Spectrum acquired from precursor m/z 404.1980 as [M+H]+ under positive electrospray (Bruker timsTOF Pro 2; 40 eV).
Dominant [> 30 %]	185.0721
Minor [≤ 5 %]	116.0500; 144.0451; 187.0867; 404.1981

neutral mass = 403.1896
formula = C24H25N3O3
fragments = 185.0721 C11H9N2O+
name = methyl 1-(3-methyl-1-phenyl-1H-pyrazole-4-carbonyl)-4-phenylpiperidine-4-carboxylate
smiles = O=C(c1cn(-c2ccccc2)nc1C)N1CCC(C(=O)OC)(c2ccccc2)CC1
